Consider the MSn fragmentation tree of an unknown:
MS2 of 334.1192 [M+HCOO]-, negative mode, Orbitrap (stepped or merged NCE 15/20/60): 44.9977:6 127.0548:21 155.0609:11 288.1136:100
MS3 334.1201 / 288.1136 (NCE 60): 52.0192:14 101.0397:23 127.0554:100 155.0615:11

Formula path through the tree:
C19H16N3O3-, minus CH2O2 gives C18H14N3O-
Formula	C18H15N3O
Smiles	c1ccccc1CNC(=O)c1cnnc(-c2ccccc2)c1
